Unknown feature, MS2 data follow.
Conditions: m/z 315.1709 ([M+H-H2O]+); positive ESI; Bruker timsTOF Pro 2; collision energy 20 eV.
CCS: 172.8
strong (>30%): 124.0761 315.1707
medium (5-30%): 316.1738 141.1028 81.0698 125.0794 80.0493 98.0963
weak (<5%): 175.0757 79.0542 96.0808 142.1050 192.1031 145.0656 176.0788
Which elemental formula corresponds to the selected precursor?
C18H23N2O3+
m/z 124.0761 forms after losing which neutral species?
C11H13NO2
Top-ranked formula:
C18H24N2O4
Double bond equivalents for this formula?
8
Functional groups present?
carboxylic acid; amide; benzene ring
Which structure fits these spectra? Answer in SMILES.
CCC(=O)Nc1ccc(NC(=O)CC2(C(=O)O)CCCC2)cc1C
